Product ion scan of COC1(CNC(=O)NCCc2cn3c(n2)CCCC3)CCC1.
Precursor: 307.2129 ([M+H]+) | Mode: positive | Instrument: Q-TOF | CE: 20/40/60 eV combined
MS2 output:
Big peaks (> 30 %): 149.108 [C9H13N2+] 192.114 [C10H14N3O+] | Mid-size peaks (5–30 %): 107.061 [C6H7N2+] 108.069 [C6H8N2+] 136.100 [C8H12N2+] 166.135 [C9H16N3+] 307.213 [C16H27N4O2+]
